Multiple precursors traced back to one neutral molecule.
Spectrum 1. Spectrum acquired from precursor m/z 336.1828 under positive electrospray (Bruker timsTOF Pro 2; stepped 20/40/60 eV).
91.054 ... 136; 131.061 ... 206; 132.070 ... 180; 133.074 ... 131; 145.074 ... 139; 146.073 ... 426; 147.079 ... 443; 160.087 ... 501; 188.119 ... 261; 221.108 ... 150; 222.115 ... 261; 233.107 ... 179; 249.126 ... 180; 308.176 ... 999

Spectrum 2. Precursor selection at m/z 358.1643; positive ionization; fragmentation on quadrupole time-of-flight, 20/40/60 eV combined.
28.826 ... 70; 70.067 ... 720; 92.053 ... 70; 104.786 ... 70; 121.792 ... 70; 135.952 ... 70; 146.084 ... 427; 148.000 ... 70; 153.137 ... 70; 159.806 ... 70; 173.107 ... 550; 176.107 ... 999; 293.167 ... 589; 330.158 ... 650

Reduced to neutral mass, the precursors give 335.1755 from 336.1828 as [M+H]+; 335.1751 from 358.1643 as [M+Na]+.
Best-fit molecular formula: C19H21N5O. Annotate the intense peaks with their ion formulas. from the [M+H]+ precursor, 147.079 C10H11O+, 91.054 C7H7+. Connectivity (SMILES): Cc1ccc(-n2nnnc2N2CCCOC(c3ccccc3)C2)cc1.
